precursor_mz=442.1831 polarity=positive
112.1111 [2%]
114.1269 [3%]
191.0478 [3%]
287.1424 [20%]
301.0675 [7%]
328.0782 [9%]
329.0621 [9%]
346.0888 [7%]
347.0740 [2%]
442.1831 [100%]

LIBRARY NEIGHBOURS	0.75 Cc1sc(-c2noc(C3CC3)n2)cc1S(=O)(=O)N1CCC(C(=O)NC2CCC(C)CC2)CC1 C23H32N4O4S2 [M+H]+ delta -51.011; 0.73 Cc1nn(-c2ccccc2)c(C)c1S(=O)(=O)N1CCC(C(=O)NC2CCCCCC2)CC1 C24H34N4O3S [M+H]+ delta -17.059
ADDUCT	[M+H]+
FORMULA	C20H31N3O4S2
FRAGMENTS	329.0621 C13H17N2O4S2+; 328.0782 C13H18N3O3S2+; 287.1424 C13H23N2O3S+
RDBE	7
GROUPS	amide; sulfonamide; piperidine; thiophene
SMILES	CC1CCC(NC(=O)C2CCN(S(=O)(=O)c3cc(C(=O)N(C)C)cs3)CC2)CC1
NAME	1-{[4-(DIMETHYLCARBAMOYL)THIOPHEN-2-YL]SULFONYL}-N-(4-METHYLCYCLOHEXYL)PIPERIDINE-4-CARBOXAMIDE
INSTRUMENT	Orbitrap ID-X
COLLISION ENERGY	NCE 20%
